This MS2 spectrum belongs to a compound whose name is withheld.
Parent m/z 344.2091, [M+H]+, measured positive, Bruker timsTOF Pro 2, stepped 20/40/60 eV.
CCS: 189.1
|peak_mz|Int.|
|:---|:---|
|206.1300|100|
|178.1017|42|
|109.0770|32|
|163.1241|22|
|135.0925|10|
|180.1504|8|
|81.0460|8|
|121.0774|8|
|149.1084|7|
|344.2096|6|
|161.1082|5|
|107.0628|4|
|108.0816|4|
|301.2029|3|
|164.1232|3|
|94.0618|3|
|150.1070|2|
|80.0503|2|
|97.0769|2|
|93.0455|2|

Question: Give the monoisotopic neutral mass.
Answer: 343.2008
Question: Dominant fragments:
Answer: 206.1300 C11H16N3O+, 180.1504 C10H18N3+, 163.1241 C10H15N2+, 149.1084 C9H13N2+, 135.0925 C8H11N2+, 121.0774 C7H9N2+, 109.0770 C6H9N2+, 81.0460 C4H5N2+
Question: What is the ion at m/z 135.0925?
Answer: C8H11N2+
Question: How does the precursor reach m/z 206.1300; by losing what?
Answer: C7H10N2O
Question: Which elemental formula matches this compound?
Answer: C18H25N5O2
Question: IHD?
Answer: 9
Question: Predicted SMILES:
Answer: CCn1cc(C2CCN(C(=O)Nc3c(C)noc3C3CC3)CC2)cn1
